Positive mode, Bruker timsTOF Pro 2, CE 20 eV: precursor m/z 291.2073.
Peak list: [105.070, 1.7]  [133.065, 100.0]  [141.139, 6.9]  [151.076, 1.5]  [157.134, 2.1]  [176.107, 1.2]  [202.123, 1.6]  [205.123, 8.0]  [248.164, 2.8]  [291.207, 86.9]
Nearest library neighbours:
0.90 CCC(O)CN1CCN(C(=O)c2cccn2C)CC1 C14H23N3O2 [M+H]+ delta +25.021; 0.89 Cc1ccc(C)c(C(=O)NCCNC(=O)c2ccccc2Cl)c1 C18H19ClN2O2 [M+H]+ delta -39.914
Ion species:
[M+H]+
Give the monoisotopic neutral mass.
290.1994
Formula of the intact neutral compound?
C17H26N2O2
Formula, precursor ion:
C17H27N2O2+
Fragment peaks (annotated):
141.139 C8H17N2+, 133.065 C9H9O+
Which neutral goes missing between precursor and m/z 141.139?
C9H10O2
IHD?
6
Which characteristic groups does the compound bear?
amide; alcohol; tertiary amine; benzene ring; piperazine
Which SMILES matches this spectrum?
c1ccc(C(=O)N2CCN(C(CC)CO)CC2)c(CC)c1
Name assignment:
2-[4-(2-ethylbenzoyl)piperazin-1-yl]butan-1-ol
